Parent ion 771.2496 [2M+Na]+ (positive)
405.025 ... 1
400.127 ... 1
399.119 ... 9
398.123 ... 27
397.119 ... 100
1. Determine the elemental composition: C19H22N2O4S
2. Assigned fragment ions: 397.119 C19H22N2NaO4S+
3. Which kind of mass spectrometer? Bruker timsTOF Pro 2
4. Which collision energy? 20 eV
5. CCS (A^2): 268.5
